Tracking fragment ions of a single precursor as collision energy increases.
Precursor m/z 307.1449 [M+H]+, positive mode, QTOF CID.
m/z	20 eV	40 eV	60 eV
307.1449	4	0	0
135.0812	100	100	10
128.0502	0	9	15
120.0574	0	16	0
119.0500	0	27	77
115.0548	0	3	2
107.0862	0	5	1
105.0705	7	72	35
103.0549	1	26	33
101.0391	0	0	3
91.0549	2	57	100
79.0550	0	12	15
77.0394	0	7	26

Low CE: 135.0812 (C9H11O+) most intense. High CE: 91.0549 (C7H7+) most intense.
{"formula": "C19H18N2O2", "smiles": "COCc1ccc(CNC(=O)c2nccc3ccccc23)cc1"}
